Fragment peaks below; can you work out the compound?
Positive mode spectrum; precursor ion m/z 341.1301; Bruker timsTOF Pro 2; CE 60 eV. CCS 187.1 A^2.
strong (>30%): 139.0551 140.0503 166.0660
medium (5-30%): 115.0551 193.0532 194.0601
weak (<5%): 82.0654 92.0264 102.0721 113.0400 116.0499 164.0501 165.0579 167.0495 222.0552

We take [M+H]+, so the intact neutral weighs 341.1301 - 1.0073 = 340.1228 Da.
72 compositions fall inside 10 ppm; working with C19H17FN2O3 (+1.5 ppm; RDBE 12).
Reading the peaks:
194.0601 C13H8NO+, loss of C6H10FNO2
193.0532 C10H8FNO2+, loss of C9H10NO
166.0660 C9H9FNO+, loss of C10H9NO2
115.0551 C6H8FO+, loss of C13H10N2O2
Cleaved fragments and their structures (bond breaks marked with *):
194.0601 *c1cccc(Oc2ccc(C#N)cc2)c1
Identified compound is 4-{3-[(2S,4S)-4-fluoro-2-(hydroxymethyl)pyrrolidine-1-carbonyl]phenoxy}benzonitrile; C19H17FN2O3; N#Cc1ccc(Oc2cccc(C(=O)N3CC(F)CC3CO)c2)cc1
